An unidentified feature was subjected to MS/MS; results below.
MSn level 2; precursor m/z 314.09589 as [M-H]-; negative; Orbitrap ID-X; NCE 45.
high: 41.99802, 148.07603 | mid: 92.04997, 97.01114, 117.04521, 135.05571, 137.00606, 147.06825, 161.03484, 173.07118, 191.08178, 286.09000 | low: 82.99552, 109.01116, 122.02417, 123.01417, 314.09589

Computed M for [M-H]-: 314.09589 + 1.0073 = 315.1032
Candidates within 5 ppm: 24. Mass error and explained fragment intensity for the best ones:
C13H15F2N3O4 +0.3 ppm, 92%
C9H14FN9OS +1.8 ppm, 88%
C16H17N3O2S -3.1 ppm, 100%
C16H14FN3O3 +4.0 ppm, 92%
Fragment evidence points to C16H17N3O2S; deviation -3.1 ppm, 10 rings plus double bonds.
Observed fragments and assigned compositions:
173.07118 C10H9N2O-, loss of C6H7NOS
148.07603 C9H10NO-, loss of C7H6N2OS
117.04521 C7H5N2-, loss of C9H11NO2S
92.04997 C6H6N-, loss of C10H10N2O2S
41.99802 CNO-, loss of C15H16N2OS; cyanate
The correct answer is N-[4-({2-[(3-methyl-2-thienyl)methylene]hydrazino}carbonyl)phenyl]propanamide, C16H17N3O2S, SMILES CCC(=O)Nc1ccc(C(=O)NN=Cc2sccc2C)cc1.
